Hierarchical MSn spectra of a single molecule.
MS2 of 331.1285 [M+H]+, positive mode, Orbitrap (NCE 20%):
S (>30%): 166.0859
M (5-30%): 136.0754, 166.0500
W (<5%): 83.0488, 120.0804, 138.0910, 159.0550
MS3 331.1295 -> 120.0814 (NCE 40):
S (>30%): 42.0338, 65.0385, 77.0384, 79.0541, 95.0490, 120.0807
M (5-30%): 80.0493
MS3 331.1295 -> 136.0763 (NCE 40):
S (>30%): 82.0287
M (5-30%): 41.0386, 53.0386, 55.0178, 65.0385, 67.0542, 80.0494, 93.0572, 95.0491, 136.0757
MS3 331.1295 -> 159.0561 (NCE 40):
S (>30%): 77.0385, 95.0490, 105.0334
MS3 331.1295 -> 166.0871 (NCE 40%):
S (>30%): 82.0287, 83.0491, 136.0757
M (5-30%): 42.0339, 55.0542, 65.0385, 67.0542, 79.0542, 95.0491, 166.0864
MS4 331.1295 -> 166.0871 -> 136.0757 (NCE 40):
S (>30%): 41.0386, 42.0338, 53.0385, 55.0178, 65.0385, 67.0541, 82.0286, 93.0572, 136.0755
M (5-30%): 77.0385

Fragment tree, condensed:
C17H19N2O5+ -(C9H9NO5)-> C8H10N+
C17H19N2O5+ -(C9H9NO4)-> C8H10NO+
C17H19N2O5+ -(C8H12O4)-> C9H7N2O+
C17H19N2O5+ -(C8H7NO3)-> C9H12NO2+ -(CH2O)-> C8H10NO+
Anyone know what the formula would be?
C17H18N2O5
Suggested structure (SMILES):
Cc1cc(C2(NC(=O)c3cccc(C(=O)O)c3)CCOCC2)on1
